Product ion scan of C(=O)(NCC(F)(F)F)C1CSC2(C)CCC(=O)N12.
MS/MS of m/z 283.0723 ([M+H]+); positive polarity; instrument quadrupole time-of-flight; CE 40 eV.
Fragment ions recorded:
82.066 86 C5H8N+; 86.990 27; 94.066 1000; 96.045 45; 97.011 22 C5H5S+; 98.061 527 C5H8NO+; 110.061 98; 111.027 73; 122.061 264; 128.054 575; 138.038 26; 156.049 847
Ion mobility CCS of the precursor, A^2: 153.9
